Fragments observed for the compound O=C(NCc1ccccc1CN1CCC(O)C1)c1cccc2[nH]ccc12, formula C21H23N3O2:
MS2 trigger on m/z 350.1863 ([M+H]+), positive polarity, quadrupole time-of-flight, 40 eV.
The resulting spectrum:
105.0703 7 C8H9+
116.0499 17 C8H6N+
144.0449 100 C9H6NO+
190.1229 5 C12H16NO+
218.0968 2
220.1124 6
